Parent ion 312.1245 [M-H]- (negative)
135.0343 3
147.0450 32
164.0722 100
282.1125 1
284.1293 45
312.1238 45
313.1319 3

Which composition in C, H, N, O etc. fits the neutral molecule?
C18H19NO4
What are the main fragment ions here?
284.1293 C17H18NO3-, 164.0722 C9H10NO2-, 147.0450 C9H7O2-
What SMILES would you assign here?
CCOC(=O)c1ccc(N2C(=O)C3CC=C(C)CC3C2=O)cc1
Exam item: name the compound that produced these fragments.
ethyl 4-(5-methyl-1,3-dioxo-2,3,3a,4,7,7a-hexahydro-1H-isoindol-2-yl)benzoate
Instrument:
Bruker timsTOF Pro 2
Energy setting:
20 eV
CCS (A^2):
180.8
